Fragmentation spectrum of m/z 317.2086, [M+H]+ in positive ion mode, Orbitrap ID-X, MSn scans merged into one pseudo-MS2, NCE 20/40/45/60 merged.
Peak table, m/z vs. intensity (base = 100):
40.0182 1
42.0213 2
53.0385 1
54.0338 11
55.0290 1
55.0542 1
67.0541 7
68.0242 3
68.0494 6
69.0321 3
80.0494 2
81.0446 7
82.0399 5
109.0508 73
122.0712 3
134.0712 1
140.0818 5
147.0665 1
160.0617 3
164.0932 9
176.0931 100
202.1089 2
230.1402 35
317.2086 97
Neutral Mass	316.2012
Precursor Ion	C16H25N6O+
Fragments	230.1402 C12H16N5+; 176.0931 C8H10N5+; 54.0338 C3H4N+
Formula	C16H24N6O
Rdbe	8
Groups	alcohol; tertiary amine; piperidine; pyrrolidine; pyrimidine
Smiles	Cc1nc2ncnn2c(N2CCC(N3CCC(O)C3)CC2)c1C
